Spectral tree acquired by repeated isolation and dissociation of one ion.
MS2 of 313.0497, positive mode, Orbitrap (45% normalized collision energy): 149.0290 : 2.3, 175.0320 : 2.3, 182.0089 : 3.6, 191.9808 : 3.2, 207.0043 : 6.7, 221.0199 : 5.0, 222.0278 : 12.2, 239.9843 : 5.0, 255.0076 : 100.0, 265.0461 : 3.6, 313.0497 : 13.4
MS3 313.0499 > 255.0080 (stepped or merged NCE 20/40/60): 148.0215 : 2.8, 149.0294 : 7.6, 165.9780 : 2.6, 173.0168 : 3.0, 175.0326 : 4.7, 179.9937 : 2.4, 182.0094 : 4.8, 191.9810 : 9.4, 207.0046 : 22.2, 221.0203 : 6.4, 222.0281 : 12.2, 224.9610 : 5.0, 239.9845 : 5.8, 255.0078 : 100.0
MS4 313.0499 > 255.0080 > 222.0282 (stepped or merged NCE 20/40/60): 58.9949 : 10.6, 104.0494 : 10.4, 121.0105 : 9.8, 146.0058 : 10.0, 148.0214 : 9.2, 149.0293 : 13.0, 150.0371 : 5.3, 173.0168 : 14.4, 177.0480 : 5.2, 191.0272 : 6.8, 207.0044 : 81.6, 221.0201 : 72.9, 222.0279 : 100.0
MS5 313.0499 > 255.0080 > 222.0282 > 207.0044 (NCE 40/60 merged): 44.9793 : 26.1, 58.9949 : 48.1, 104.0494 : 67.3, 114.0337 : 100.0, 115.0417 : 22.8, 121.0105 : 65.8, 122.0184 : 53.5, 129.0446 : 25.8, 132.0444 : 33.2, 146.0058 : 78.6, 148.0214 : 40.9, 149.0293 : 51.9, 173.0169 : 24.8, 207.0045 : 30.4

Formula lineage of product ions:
C13H17N2OS3+ -(C3H6O)-> C10H11N2S3+ -(HS)-> C10H10N2S2+ -(CH3)-> C9H7N2S2+
What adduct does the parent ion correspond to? [M+H]+
Which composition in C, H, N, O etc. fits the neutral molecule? C13H16N2OS3
2D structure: CSc1nc(SC)c2c3c(sc2n1)COC(C)(C)C3
